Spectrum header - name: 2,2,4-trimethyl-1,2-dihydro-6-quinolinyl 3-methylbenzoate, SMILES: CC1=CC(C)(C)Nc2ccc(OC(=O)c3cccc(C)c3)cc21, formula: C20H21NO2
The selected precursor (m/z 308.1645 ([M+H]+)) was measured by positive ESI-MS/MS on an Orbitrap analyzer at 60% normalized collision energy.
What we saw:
[91.0538, 0.47]; [107.0487, 0.02]; [109.0644, 0.12]; [119.0487, 1.00]; [190.1223, 0.03].
